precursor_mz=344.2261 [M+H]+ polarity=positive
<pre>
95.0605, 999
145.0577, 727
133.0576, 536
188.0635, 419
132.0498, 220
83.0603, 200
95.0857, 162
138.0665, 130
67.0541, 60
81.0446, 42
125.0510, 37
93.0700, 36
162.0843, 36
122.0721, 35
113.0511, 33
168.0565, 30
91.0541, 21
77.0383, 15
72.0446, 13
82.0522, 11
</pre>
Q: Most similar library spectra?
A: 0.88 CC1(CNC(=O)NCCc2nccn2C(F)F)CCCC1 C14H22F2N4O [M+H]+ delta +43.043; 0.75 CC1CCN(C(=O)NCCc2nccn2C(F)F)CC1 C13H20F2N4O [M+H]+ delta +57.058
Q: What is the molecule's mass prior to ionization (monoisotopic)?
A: 343.2184
Q: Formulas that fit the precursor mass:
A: C16H27F2N5O (+1.3 ppm), C14H32F2N3O2P (-3.5 ppm), C19H26FN5 (+4.7 ppm), C10H30ClN9O2 (-6.6 ppm), C16H32F3NOS (+9.2 ppm); 17 CHNOPSFCl formulas within 10 ppm
Q: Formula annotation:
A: C16H27F2N5O
Q: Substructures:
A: tertiary amine, urea, imidazole
Q: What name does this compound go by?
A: 3-{2-[1-(difluoromethyl)-1H-imidazol-2-yl]ethyl}-1-{[1-(dimethylamino)cyclohexyl]methyl}urea
Q: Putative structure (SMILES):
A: N(CCc1nccn1C(F)F)C(=O)NCC1(N(C)C)CCCCC1
Q: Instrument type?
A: Bruker timsTOF Pro 2
Q: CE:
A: 60 eV
Q: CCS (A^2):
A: 179.3
